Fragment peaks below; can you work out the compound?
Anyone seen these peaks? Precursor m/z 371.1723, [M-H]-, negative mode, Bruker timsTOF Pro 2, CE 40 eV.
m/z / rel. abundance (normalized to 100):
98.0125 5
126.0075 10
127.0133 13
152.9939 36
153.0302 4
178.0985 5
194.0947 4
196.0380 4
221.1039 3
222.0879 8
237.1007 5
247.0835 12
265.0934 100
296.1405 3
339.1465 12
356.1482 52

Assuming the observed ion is [M-H]-, M is 371.1723 + 1.0073 = 372.1796 Da.
The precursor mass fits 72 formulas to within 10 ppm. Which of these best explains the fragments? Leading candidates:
C19H24N4O4 -0.5 ppm, 100%
C14H25ClN8O2 +1.8 ppm, 97%
C13H25N8O3P +2.3 ppm, 98%
C17H29N2O5P -4.9 ppm, 100%
C18H29ClN2O4 -5.4 ppm, 100%
Tied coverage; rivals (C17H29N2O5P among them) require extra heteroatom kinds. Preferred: C19H24N4O4, -0.5 ppm, RDBE 10.
Which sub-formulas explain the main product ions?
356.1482 C18H20N4O4-, loss of a methyl radical (CH3)
339.1465 C18H19N4O3-, loss of methanol (CH4O)
265.0934 C11H13N4O4-, loss of C8H10
247.0835 C11H11N4O3-, loss of C8H12O
152.9939 C5HN2O4-, loss of C14H22N2
127.0133 C4H3N2O3-, loss of C15H20N2O
126.0075 C4H2N2O3-, loss of C15H21N2O
Everything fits COc1c(C(=O)N2CCN(Cc3ccccc3)CCC2C)[nH]c(=O)[nH]c1=O, a C19H24N4O4 molecule.
